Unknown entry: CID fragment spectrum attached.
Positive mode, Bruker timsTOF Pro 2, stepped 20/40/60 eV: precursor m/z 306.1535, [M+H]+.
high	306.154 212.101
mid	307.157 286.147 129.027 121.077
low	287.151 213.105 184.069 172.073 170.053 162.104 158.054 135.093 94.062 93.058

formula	C15H17F2N5
smiles	CC1CN(c2ncc(C(F)F)cn2)CCN1c1ccncc1
name	5-(difluoromethyl)-2-[3-methyl-4-(pyridin-4-yl)piperazin-1-yl]pyrimidine
